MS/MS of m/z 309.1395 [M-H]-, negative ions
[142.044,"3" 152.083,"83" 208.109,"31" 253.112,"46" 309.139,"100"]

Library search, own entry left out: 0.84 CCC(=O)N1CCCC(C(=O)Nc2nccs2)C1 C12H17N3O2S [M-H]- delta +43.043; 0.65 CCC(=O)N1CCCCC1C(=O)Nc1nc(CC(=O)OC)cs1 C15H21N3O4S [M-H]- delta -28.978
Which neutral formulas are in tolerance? C14H22N4O2S (+1.4 ppm), C9H17F3N8O (-3.1 ppm), C13H26O6S (+5.7 ppm), C21H23Cl (-6.6 ppm); 28 CHNOPSFCl formulas within 10 ppm
Which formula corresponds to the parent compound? C14H22N4O2S
Label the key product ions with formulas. 253.112 C11H17N4OS-, 142.044 C5H8N3S-
Molecule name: N-[5-(propan-2-yl)-1,3,4-thiadiazol-2-yl]-1-propanoylpiperidine-2-carboxamide
Propose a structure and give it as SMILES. CCC(=O)N1CCCCC1C(=O)Nc1nnc(C(C)C)s1
Which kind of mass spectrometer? Bruker timsTOF Pro 2
CE: 20/40/60 eV combined
CCS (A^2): 180.3
